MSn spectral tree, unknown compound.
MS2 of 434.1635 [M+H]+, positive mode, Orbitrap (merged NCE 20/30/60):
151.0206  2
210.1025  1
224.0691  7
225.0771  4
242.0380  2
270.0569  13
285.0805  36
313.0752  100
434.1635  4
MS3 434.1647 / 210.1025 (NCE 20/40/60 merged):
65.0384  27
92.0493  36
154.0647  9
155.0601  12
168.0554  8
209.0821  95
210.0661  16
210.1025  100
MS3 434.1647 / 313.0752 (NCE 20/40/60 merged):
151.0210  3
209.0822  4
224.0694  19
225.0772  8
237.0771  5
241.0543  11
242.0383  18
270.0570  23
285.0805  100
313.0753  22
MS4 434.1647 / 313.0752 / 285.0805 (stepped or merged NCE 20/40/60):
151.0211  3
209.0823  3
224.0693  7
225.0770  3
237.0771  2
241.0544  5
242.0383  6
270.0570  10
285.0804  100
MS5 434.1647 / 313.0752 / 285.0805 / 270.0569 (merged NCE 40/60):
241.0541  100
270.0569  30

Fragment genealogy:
C23H24N5O2S+, minus C8H11N gives C15H13N4O2S+, minus CO gives C14H13N4OS+, minus CH3 gives C13H10N4OS+
Which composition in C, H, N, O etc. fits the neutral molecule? C23H23N5O2S
What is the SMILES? c1(C)c(C)cccc1NC(=O)CSc1nnc(C)c2cnn(-c3ccccc3OC)c12
